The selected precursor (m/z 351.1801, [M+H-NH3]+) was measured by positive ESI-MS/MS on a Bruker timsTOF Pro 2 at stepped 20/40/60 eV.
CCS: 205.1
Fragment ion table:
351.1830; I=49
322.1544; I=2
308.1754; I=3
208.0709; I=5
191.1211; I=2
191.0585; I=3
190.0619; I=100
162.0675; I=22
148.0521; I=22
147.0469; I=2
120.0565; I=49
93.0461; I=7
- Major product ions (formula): 190.0619 C9H8N3O2+, 162.0675 C8H8N3O+, 148.0521 C7H6N3O+, 120.0565 C6H6N3+, 93.0461 C5H5N2+
- Neutral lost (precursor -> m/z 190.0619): C11H15N
- Give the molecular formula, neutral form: C20H25N5O2
- How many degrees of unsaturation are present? 11
- Can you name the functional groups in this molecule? amide; primary amine; benzene ring; pyrazole
- SMILES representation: Cc1oc(-c2cnn(C)c2)nc1C(=O)NCC(N)c1ccc(C(C)C)cc1
